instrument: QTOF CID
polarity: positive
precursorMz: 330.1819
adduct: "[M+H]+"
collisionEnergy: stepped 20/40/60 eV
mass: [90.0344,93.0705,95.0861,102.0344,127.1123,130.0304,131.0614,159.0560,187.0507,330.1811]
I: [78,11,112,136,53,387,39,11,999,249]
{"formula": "C18H23N3O3", "smiles": "COC1(C)CC(NC(=O)c2ccccc2-c2nc(C)no2)C1(C)C"}
